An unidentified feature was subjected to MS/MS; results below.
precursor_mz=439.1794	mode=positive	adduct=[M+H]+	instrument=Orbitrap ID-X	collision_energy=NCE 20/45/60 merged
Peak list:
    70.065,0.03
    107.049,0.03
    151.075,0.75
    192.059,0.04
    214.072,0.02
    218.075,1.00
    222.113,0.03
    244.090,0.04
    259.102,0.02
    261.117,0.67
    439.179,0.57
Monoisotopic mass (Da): 438.1726
Report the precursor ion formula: C23H27N4O3S+
Note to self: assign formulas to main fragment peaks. 261.117 C13H17N4S+; 218.075 C11H12N3S+; 151.075 C9H11O2+
Which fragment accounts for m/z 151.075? C9H11O2+
Going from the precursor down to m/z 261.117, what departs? C10H10O3
Any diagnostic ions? 107.049 = hydroxybenzyl
Which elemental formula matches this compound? C23H26N4O3S
Degree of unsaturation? 13
Predicted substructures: amide; methoxy; aniline nitrogen; benzene ring; pyridine; piperazine; thiazole
Best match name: 2-(3,4-DIMETHOXYPHENYL)-1-{4-[5-(4-METHYL-1,3-THIAZOL-2-YL)PYRIDIN-2-YL]PIPERAZIN-1-YL}ETHAN-1-ONE
Q: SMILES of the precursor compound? COc1ccc(CC(=O)N2CCN(c3ccc(-c4nc(C)cs4)cn3)CC2)cc1OC
